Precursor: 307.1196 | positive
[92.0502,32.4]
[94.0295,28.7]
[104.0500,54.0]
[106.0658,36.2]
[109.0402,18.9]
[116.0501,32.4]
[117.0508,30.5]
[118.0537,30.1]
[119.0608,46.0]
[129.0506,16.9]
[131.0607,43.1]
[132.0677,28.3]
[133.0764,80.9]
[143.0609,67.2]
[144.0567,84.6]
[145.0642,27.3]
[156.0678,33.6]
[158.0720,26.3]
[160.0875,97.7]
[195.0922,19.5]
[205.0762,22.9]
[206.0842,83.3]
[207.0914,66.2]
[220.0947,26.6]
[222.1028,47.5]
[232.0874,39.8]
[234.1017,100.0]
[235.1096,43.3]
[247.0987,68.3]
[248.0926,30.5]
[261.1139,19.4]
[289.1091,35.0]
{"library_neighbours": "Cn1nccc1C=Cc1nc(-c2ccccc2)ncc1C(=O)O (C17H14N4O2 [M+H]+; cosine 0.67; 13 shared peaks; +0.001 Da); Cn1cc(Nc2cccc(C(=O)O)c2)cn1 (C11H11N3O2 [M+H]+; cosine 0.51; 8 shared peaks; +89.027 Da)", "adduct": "[M+H]+", "neutral_mass": "306.1117", "formula": "C17H14N4O2", "fragments": "289.1091 C17H13N4O+, 247.0987 C15H11N4+, 232.0874 C15H10N3+, 156.0678 C10H8N2+, 92.0502 C6H6N+", "smiles": "Cn1cc(C=Cc2nc(-c3ccccc3)ncc2C(=O)O)cn1", "instrument": "Bruker timsTOF Pro 2", "collision_energy": "40 eV", "ccs": "177.3"}
